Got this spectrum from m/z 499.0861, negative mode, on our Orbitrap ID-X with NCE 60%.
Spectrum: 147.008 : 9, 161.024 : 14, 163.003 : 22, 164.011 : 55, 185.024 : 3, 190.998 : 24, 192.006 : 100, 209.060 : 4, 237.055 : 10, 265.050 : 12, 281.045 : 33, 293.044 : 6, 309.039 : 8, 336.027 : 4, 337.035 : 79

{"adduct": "[M-H]-", "neutral_mass": "500.0955", "precursor_ion": "C24H19O12-", "fragments": "337.035 C18H9O7-, 309.039 C17H9O6-, 192.006 C9H4O5-, 190.998 C9H3O5-, 164.011 C8H4O4-, 163.003 C8H3O4-, 161.024 C9H5O3-, 147.008 C8H3O3-", "neutral_losses": "C6H10O5 (an anhydrohexose) to 337.035", "formula": "C24H20O12", "rdbe": "15", "class": "Phenylpropanoids and polyketides > Coumarins and derivatives", "np_class": "Shikimates and Phenylpropanoids / Coumarins", "groups": "phenol, alcohol, glycoside, benzene ring", "name": "demethyldaphnoretin-7-O-glucoside", "smiles": "O=c1ccc2ccc(Oc3cc4cc(O)c(OC5OC(CO)C(O)C(O)C5O)cc4oc3=O)cc2o1", "reported_from": "Daphne oleoides"}
